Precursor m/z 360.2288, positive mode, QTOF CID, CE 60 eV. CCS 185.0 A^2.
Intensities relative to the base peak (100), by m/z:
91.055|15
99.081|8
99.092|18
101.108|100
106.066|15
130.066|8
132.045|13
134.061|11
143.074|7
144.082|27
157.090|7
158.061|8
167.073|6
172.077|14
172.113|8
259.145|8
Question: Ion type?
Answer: [M+H]+
Question: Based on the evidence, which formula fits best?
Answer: C20H29N3O3
Question: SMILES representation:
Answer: COCC1(C(=O)Nc2cccc(CC(=O)N3CCN(C)CC3)c2)CCC1
